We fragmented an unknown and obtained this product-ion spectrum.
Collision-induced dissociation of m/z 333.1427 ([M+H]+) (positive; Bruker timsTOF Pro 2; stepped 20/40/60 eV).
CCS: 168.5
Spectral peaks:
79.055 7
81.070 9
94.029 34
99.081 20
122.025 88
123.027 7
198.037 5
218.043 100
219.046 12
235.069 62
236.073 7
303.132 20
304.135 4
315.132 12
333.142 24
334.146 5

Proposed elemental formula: C15H19F3N2O3. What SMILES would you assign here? CC(Oc1ncccc1C(=O)NCC1(CCO)CC1)C(F)(F)F.
